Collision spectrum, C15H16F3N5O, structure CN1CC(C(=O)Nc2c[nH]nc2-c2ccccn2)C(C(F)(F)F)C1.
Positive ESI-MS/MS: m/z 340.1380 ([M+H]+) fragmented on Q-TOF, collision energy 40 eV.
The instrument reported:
>30%:
152.069 / 161.083
5-30%:
137.021 / 173.083 / 180.064 / 279.086 / 297.096 / 322.128
